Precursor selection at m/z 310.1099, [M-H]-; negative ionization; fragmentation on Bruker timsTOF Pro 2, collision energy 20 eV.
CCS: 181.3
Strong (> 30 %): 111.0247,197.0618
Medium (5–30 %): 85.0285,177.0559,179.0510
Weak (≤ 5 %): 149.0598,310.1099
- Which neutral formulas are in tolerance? C15H18FNO5 (+0.9 ppm), C10H19ClFN5O3 (+3.6 ppm), C15H21NO4S (-6.3 ppm); 39 CHNOPSFCl formulas within 10 ppm
- Give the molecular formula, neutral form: C15H18FNO5
- Structural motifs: carboxylic acid, amide, benzene ring, morpholine, aryl fluoride
- Any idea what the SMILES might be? CCC(Oc1ccccc1F)C(=O)N1CCOCC1C(=O)O
